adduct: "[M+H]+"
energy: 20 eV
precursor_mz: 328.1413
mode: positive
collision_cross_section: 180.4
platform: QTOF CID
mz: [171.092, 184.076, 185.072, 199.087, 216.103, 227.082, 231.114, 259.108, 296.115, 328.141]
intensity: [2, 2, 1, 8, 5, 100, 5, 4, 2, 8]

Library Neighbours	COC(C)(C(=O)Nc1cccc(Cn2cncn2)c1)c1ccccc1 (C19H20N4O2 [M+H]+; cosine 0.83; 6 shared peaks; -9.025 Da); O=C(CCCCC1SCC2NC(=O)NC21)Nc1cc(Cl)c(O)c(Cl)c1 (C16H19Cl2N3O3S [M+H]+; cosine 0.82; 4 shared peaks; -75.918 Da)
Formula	C16H17N5O3
Fragments	231.114 C13H15N2O2+; 227.082 C13H11N2O2+; 199.087 C12H11N2O+
Smiles	c12ccccc1n(C)c(C(=O)OC)c2NC(=O)C(C)n1cncn1
